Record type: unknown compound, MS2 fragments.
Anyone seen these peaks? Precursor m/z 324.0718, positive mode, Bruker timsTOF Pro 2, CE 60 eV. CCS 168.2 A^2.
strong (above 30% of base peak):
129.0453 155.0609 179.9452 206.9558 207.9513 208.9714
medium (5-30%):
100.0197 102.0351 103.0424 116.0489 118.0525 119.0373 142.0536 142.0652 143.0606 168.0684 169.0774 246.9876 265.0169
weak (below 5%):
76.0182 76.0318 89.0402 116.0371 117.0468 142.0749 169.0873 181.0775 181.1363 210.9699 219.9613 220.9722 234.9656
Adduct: [M+H]+
Neutral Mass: 323.0633
Fragments: 208.9714 C8H6BrN2+; 206.9558 C8H4BrN2+; 179.9452 C7H3BrN+; 169.0774 C11H9N2+; 168.0684 C11H8N2+; 155.0609 C10H7N2+; 129.0453 C8H5N2+; 103.0424 C7H5N+
Formula: C14H18BrN3O
Rdbe: 7
Smiles: N#Cc1ccc(N2CCC(NCCO)CC2)c(Br)c1
